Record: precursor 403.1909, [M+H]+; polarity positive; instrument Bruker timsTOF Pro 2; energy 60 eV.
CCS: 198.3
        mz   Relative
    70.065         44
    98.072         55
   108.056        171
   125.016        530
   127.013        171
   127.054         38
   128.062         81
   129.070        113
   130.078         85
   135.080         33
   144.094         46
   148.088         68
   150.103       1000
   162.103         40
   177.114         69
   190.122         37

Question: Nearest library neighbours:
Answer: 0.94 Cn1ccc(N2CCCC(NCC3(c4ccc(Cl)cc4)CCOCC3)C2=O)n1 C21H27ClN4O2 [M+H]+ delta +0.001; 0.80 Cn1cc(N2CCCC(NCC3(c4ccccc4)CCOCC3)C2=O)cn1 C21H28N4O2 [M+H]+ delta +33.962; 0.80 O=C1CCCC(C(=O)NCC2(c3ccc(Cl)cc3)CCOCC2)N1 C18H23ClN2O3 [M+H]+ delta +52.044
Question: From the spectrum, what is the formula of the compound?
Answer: C21H27ClN4O2
Question: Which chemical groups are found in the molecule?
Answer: lactam, secondary amine, benzene ring, pyrazole, aryl chloride
Question: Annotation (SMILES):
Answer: Cn1ccc(N2CCCC(NCC3(c4ccccc4Cl)CCOCC3)C2=O)n1
